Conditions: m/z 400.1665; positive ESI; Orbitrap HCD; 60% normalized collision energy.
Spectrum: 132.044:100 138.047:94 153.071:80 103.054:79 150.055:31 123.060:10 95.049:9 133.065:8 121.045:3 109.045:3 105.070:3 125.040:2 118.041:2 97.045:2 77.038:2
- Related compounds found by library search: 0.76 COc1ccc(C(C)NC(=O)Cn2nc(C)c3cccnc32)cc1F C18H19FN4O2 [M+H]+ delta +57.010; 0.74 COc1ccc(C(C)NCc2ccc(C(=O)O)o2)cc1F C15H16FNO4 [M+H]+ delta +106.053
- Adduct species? [M+H]+
- Formula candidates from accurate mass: C21H22FN3O4 (-0.5 ppm), C15H27ClF5NO3 (-1.9 ppm), C13H27Cl2F4N5 (+3.2 ppm), C9H25F4N9S2 (-4.6 ppm); 61 CHNOPSFCl formulas within 5 ppm
- Formula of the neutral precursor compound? C21H22FN3O4
- Structure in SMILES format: CCn1c(=O)c2ccccc2n(CC(=O)NC(C)c2cc(F)ccc2OC)c1=O
